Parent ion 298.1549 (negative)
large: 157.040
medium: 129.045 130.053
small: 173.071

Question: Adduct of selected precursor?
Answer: [M-H]-
Question: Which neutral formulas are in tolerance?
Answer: C12H21F4N3O (+0.3 ppm), C10H18FN9O (+1.1 ppm), C10H26N3O5P (+3.9 ppm), C17H21N3O2 (-4.0 ppm), C13H17N9 (+5.0 ppm); 13 CHNOPSFCl formulas within 5 ppm
Question: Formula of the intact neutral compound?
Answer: C17H21N3O2
Question: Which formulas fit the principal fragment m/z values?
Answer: 157.040 C9H5N2O-; 130.053 C8H6N2-; 129.045 C8H5N2-
Question: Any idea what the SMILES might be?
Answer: Cc1ncc(-c2ccc(NC(=O)CCC3CCNC3)cc2)o1
Question: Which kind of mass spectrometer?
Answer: Orbitrap ID-X
Question: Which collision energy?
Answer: NCE 60
